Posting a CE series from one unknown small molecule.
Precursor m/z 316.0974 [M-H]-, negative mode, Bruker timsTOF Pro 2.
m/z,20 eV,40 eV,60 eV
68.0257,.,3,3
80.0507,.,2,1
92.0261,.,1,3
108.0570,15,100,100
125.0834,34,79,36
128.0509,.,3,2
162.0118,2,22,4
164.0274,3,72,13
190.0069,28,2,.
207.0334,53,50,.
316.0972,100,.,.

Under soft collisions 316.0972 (C15H15ClN5O-) leads; under hard collisions 108.0570 (C5H6N3-) leads.
MS2 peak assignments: 207.0334 C10H8ClN2O-, 190.0069 C10H5ClNO-, 164.0274 C9H7ClN-, 162.0118 C9H5ClN-, 125.0834 C5H9N4-, 108.0570 C5H6N3-. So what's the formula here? C15H16ClN5O. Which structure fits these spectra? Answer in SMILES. CC(C)(NC(=O)Cc1c[nH]c2cc(Cl)ccc12)c1nnc[nH]1.
